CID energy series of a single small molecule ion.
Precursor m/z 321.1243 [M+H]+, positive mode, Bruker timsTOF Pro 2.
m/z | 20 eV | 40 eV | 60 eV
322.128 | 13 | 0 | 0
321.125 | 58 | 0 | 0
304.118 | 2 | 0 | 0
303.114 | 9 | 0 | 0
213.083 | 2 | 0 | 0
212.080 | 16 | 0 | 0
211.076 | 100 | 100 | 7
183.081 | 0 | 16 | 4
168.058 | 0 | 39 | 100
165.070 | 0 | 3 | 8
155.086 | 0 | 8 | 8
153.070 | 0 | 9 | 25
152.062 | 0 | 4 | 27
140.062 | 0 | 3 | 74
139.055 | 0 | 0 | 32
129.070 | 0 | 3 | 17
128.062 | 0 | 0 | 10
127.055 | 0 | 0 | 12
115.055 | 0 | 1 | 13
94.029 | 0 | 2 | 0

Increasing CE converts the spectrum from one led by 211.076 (C14H11O2+) to one led by 168.058 (C12H8O+).
1. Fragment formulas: 211.076 C14H11O2+, 183.081 C13H11O+, 168.058 C12H8O+, 153.070 C12H9+, 152.062 C12H8+, 140.062 C11H8+, 139.055 C11H7+
2. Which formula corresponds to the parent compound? C19H16N2O3
3. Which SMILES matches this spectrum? c1(O)cccnc1NC(=O)c1ccc(OC)c(-c2ccccc2)c1
